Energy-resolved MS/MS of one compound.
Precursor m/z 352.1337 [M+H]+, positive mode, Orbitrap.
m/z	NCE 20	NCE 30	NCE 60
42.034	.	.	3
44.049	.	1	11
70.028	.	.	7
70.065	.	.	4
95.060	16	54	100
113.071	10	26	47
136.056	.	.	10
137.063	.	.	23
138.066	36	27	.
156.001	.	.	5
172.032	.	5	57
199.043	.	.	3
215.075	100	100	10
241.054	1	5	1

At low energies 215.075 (C10H13ClFN2+) dominates the spectrum; 95.060 (C5H7N2+) does so at high energies.
Which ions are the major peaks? 215.075 C10H13ClFN2+; 172.032 C8H8ClFN+; 138.066 C6H8N3O+; 137.063 C8H8FN+; 113.071 C5H9N2O+; 95.060 C5H7N2+; 44.049 C2H6N+. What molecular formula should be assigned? C16H19ClFN5O. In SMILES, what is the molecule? Cc1cc(CNC(=O)N2CCN(c3ccc(F)cc3Cl)CC2)n[nH]1.
